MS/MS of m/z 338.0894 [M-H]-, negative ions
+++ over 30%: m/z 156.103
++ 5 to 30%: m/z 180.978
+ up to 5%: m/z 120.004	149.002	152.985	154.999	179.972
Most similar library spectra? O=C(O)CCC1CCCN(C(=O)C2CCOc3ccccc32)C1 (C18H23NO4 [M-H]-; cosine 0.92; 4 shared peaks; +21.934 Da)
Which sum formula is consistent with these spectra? C16H21NO3S2
Can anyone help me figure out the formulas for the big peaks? 180.978 C8H5OS2-, 156.103 C8H14NO2-, 152.985 C7H5S2-
Total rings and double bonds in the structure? 7
Annotated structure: O=C(O)CCC1CCCN(C(=O)C2SCCc3sccc32)C1
Instrument: Bruker timsTOF Pro 2
Which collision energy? 40 eV
Collision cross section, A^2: 180.8
